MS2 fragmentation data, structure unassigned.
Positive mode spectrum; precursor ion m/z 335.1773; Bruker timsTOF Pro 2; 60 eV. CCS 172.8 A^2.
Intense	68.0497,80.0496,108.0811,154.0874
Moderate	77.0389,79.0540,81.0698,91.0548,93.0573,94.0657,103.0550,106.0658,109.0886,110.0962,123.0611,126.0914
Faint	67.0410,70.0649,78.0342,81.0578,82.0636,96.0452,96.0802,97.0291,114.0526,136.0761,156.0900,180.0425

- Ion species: [M+H]+
- State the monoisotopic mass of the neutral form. 334.1693
- What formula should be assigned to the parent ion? C18H24FN2O3+
- MS2 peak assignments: 108.0811 C7H10N+, 80.0496 C5H6N+, 68.0497 C4H6N+
- Which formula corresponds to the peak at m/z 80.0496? C5H6N+
- What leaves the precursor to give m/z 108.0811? C11H14FNO3
- Which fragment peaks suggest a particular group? 91.0548 = benzyl/tropylium, 77.0389 = phenyl
- Deduce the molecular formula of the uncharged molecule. C18H23FN2O3
- double_bond_equivalents: 8
- What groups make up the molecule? carboxylic acid; amide; tertiary amine; benzene ring; pyrrolidine; aryl fluoride
- Which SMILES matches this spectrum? CN(CCc1ccc(F)cc1)C(=O)C1CCC(C(=O)O)N1C1CC1
